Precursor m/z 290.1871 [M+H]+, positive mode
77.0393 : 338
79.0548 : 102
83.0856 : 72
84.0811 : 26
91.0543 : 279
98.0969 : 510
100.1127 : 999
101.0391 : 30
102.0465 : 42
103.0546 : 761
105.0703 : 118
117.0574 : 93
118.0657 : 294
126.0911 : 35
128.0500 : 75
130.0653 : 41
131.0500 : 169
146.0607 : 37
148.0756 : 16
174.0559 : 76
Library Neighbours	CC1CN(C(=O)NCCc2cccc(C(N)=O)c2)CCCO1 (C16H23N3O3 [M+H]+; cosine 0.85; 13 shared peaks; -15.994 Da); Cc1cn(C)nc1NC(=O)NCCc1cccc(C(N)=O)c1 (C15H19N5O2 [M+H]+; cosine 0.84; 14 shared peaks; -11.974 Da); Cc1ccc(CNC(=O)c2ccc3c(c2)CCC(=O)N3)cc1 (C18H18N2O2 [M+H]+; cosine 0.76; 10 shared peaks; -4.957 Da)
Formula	C16H23N3O2
Fragments	118.0657 C8H8N+, 103.0546 C8H7+, 100.1127 C6H14N+, 98.0969 C6H12N+, 77.0393 C6H5+
Rdbe	7
Groups	amide; urea; benzene ring; piperidine
Smiles	CC1CCN(C(=O)NCCc2cccc(C(N)=O)c2)CC1
Instrument	Bruker timsTOF Pro 2
Collision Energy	60 eV
Ccs	161.3
